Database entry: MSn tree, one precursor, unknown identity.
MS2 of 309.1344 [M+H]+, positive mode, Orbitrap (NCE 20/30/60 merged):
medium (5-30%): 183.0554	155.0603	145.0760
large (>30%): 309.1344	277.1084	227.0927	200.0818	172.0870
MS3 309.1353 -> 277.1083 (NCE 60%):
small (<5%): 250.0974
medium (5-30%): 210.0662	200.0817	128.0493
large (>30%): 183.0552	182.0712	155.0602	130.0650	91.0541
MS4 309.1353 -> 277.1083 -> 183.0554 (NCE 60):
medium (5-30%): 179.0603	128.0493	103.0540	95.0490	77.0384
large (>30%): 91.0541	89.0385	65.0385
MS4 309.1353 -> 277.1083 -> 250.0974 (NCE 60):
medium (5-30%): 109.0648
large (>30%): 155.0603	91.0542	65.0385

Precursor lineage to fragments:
C17H17N4O2+ -(CH4O)-> C16H13N4O+ -(CHN)-> C15H12N3O+
formula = C17H16N4O2
smiles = C(C#CCOC)n1cnc2c(cnn2-c2ccc(C)cc2)c1=O
